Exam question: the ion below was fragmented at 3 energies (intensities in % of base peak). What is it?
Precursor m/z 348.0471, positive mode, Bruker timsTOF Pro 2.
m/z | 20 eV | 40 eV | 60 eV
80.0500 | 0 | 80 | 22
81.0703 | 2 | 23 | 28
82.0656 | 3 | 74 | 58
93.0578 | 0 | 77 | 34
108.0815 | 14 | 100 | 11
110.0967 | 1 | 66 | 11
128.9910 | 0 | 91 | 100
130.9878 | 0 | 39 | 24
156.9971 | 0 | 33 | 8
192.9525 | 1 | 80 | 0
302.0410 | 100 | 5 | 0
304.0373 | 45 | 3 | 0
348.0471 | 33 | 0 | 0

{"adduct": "[M+H]+", "formula": "C14H15ClFNO4S", "smiles": "O=C(O)C1CC12CCN(S(=O)(=O)c1cc(F)ccc1Cl)CC2"}
